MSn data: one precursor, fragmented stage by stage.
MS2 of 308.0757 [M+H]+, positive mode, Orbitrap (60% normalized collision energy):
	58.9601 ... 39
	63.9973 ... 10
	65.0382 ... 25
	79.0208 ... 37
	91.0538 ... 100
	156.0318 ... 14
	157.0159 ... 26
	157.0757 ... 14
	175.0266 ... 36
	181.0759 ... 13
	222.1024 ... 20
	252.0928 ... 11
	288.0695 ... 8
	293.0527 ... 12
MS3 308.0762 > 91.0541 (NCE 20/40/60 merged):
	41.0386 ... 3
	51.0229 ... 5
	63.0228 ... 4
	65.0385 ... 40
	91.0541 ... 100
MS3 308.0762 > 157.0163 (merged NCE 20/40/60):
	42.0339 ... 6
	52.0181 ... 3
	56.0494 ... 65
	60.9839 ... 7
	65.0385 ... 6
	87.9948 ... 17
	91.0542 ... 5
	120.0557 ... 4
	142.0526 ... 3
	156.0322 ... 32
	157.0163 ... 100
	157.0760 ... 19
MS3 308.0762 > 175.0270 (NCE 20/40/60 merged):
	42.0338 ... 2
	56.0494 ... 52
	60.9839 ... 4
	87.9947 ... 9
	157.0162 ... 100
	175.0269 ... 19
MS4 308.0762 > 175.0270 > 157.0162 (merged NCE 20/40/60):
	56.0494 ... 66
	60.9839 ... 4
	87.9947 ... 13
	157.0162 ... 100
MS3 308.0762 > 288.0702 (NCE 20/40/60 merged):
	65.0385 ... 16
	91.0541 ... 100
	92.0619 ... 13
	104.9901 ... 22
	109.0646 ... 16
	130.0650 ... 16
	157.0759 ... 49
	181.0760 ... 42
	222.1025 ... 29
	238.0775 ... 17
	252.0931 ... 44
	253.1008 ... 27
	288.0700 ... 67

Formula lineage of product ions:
C15H13ClF2N3+ -(C8H6ClF2N3)-> C7H7+
C15H13ClF2N3+ -(FH)-> C15H12ClFN3+
Top-ranked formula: C15H12ClF2N3
SMILES: Cc1ccc(-c2cc3nc(C)cc(C(F)(F)Cl)n3n2)cc1
